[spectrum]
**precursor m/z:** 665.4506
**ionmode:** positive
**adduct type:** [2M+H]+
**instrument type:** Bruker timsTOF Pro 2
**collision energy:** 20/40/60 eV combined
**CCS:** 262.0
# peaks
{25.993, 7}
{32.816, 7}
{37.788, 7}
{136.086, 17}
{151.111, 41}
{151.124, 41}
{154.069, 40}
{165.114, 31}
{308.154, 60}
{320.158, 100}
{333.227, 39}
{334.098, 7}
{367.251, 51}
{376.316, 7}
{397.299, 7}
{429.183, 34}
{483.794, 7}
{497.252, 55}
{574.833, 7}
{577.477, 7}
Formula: C18H28N4O2
Precursor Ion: C36H57N8O4+
Smiles: CC1(C)CCC(=CC(=O)NCC2CC(c3nnc[nH]3)CC2O)CC1
Name: 2-(4,4-dimethylcyclohexylidene)-N-{[(1S,2S,4R)-2-hydroxy-4-(4H-1,2,4-triazol-3-yl)cyclopentyl]methyl}acetamide
